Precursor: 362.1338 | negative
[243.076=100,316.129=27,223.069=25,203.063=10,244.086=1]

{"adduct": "[M+HCOO]-", "candidate_formulas": "C10H24ClN3O6 (+0.7 ppm), C9H24N3O7P (+1.3 ppm), C14H18F3N3O2 (+1.5 ppm), C16H19N3O4 (-6.2 ppm); 40 CHNOPSFCl formulas within 10 ppm", "formula": "C14H18F3N3O2", "fragments": "316.129 C14H17F3N3O2-; 243.076 C11H10F3N2O-; 223.069 C11H9F2N2O-; 203.063 C11H8FN2O-", "neutral_losses": "CH2O2 (formic acid from the adduct) to 316.129", "smiles": "CNC(=O)CC1(O)CCCN(c2ccc(C(F)(F)F)cn2)C1", "name": "2-{3-hydroxy-1-[5-(trifluoromethyl)pyridin-2-yl]piperidin-3-yl}-N-methylacetamide", "instrument": "Bruker timsTOF Pro 2", "collision_energy": "stepped 20/40/60 eV", "ccs": "178.5"}
